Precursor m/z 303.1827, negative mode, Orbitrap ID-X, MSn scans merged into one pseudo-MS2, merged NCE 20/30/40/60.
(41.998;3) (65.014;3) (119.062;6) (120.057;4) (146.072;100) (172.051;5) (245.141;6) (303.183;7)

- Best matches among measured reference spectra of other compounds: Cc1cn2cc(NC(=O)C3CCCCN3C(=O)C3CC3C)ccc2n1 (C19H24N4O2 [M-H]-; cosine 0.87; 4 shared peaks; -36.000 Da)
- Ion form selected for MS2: [M-H]-
- State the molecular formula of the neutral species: C16H24N4O2
- Which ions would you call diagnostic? 41.998 = cyanate
- Groups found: alcohol, urea, pyridine, imidazole
- Structural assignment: CCCN(CC(C)(C)O)C(=O)Nc1ccn2cc(C)nc2c1
